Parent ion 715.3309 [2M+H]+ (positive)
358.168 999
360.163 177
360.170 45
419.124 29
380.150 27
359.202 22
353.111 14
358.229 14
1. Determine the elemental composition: C20H24ClN3O
2. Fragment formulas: 358.168 C20H25ClN3O+
3. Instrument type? Bruker timsTOF Pro 2
4. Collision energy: 40 eV
5. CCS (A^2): 267.9
